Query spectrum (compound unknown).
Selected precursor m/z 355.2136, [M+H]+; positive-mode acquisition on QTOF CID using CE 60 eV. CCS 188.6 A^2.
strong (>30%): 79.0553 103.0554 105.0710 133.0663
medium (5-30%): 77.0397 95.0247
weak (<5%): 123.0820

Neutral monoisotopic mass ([M+H]+): 355.2136 - 1.0073 = 354.2063 Da
Taking C20H26N4O2 from the 39 candidates at 10 ppm (+2.1 ppm error, RDBE 10).
Main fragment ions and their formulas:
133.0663 C9H9O+, loss of C11H18N4O
105.0710 C8H9+, loss of C12H18N4O2
103.0554 C8H7+, loss of C12H20N4O2
95.0247 C4H3N2O+, loss of C16H24N2O
79.0553 C6H7+, loss of C14H20N4O2
77.0397 C6H5+, loss of C14H22N4O2; phenyl
Product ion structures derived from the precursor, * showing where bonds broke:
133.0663 *C(=O)c1ccc(CC)cc1
105.0710 *c1ccc(CC)cc1
103.0554 *c1ccc(CC)cc1
95.0247 *C(=O)c1ccnn1*
Final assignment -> 1-(4-ethylbenzoyl)-4-[1-(propan-2-yl)-1H-pyrazole-5-carbonyl]piperazine, C20H26N4O2, O=C(c1ccc(CC)cc1)N1CCN(C(=O)c2ccnn2C(C)C)CC1
